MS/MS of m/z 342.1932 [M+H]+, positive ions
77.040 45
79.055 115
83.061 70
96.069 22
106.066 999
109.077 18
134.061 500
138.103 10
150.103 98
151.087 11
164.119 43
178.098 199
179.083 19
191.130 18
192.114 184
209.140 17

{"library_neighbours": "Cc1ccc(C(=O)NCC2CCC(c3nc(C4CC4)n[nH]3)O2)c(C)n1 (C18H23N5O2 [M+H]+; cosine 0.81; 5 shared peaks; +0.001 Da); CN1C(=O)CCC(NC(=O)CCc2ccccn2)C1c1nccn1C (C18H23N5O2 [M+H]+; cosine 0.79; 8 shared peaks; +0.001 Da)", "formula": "C18H23N5O2", "precursor_ion": "C18H24N5O2+", "fragments": "192.114 C10H14N3O+, 178.098 C9H12N3O+, 164.119 C9H14N3+, 150.103 C8H12N3+, 134.061 C8H8NO+, 106.066 C7H8N+, 83.061 C4H7N2+, 77.040 C6H5+", "rdbe": "10", "smiles": "CN1C(=O)CCC(NC(=O)c2cc[nH]c2C2CC2)C1c1nccn1C", "instrument": "Bruker timsTOF Pro 2", "collision_energy": "40 eV", "ccs": "183.2"}
